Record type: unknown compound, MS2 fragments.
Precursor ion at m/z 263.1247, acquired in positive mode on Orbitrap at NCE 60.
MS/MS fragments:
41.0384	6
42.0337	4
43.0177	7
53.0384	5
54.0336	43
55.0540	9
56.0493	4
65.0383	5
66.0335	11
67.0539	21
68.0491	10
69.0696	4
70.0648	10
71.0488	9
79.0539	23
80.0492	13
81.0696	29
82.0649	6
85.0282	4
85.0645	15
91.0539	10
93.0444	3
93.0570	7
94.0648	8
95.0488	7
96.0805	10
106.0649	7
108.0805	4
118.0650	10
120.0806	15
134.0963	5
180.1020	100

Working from [M+H]+: M = 263.1247 - 1.0073 = 262.1174 Da.
5 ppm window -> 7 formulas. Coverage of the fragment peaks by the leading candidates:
C11H22N2OS2 +0.3 ppm, 64%
C11H14N6O2 -1.5 ppm, 100%
C10H18N2O6 +3.6 ppm, 65%
Going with C11H14N6O2 here - most fragments fit it, -1.5 ppm off, RDBE 8.
Fragment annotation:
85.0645 C5H9O+, loss of C6H6N6O
81.0696 C6H9+, loss of C5H6N6O2
79.0539 C6H7+, loss of C5H8N6O2
67.0539 C5H7+, loss of C6H8N6O2
54.0336 C3H4N+, loss of C8H11N5O2
The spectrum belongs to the C11H14N6O2 compound O=C(O)CC1CCCN(c2ccc3nnnn3n2)C1.
Note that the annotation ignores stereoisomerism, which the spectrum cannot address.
